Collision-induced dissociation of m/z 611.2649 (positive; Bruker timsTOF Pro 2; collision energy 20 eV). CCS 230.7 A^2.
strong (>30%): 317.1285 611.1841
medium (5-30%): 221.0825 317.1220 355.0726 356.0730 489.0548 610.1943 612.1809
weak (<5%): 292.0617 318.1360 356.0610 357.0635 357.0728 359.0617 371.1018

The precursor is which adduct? [2M+Na]+
Chemical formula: C15H19FN2O3
Best-matching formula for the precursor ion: C30H38F2N4NaO6+
